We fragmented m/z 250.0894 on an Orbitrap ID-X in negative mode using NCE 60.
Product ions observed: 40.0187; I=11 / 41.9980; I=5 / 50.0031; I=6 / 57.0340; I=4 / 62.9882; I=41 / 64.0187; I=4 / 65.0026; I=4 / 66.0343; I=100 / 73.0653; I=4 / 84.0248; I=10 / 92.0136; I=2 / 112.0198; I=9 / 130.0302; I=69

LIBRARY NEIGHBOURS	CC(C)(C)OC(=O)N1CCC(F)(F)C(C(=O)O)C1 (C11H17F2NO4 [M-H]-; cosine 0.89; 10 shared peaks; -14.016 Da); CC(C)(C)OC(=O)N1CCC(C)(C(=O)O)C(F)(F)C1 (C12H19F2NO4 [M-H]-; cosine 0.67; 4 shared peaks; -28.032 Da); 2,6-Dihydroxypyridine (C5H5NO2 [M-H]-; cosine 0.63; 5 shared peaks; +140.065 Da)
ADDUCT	[M-H]-
NEUTRAL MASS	251.0969
FORMULA	C10H15F2NO4
SMILES	CC(C)(C)OC(=O)N1CC(C(=O)O)(C(F)F)C1
